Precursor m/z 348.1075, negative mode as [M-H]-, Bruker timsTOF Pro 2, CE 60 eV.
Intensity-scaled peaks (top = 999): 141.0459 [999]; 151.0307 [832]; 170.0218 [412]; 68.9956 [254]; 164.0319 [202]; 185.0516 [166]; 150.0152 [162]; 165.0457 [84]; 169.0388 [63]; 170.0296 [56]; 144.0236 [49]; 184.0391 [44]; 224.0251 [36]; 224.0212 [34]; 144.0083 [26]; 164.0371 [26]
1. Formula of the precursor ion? C16H13F3N5O-
2. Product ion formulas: 170.0218 C8H3F3N-; 151.0307 C10H3N2-; 141.0459 C9H5N2-
3. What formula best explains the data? C16H14F3N5O
4. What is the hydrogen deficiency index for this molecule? 11
5. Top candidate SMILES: FC(F)(F)c1ccc(NC2CCN(c3cnn(C)c3)C2=O)cc1C#N
